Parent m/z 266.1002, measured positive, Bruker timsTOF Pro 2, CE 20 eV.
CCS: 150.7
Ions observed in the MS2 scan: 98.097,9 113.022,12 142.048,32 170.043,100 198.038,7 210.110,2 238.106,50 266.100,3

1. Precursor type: [M+H-NH3]+
2. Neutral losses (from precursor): CO (carbon monoxide) to 238.106
3. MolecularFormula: C11H17F3N2O3
4. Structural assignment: FC(F)(F)COCC(=O)N(CC(N)=O)C1CCCC1
